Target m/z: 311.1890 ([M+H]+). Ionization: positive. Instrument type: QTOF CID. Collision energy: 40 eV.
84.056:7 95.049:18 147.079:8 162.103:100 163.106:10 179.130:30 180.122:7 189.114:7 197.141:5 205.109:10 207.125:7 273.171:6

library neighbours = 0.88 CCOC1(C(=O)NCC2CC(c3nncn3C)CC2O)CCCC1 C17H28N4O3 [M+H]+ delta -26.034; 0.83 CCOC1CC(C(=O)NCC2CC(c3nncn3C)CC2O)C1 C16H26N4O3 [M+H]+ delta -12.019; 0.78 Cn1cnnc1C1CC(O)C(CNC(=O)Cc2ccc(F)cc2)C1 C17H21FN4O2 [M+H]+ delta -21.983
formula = C15H23FN4O2
fragments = 179.130 C9H15N4+; 162.103 C9H12N3+; 95.049 C6H7O+
smiles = Cn1cnnc1C1CC(O)C(CNC(=O)C2(F)CCCC2)C1
